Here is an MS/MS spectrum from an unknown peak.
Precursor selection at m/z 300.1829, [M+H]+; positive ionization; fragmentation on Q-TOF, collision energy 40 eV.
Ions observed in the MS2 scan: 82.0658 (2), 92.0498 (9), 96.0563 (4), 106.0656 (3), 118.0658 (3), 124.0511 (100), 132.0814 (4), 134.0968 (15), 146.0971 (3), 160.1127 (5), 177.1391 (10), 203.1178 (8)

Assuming [M+H]+, what neutral mass results? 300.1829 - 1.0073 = 299.1756 Da.
Even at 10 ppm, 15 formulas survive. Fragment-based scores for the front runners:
C13H22FN5O2 -0.4 ppm, 95%
C14H26N3O2P -2.1 ppm, 95%
C16H21N5O +3.4 ppm, 100%
Formula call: C16H21N5O | +3.4 ppm | RDBE 9
Which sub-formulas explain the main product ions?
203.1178 C12H15N2O+, loss of C4H7N3
177.1391 C11H17N2+, loss of C5H5N3O
160.1127 C11H14N+, loss of C5H8N4O
134.0968 C9H12N+, loss of C7H10N4O
132.0814 C9H10N+, loss of C7H12N4O
124.0511 C5H6N3O+, loss of C11H16N2
96.0563 C4H6N3+, loss of C12H16N2O
92.0498 C6H6N+, loss of C10H16N4O
Best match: Cn1nccc1NC(=O)N1CCC(Cc2cccnc2)CC1 [C16H21N5O]
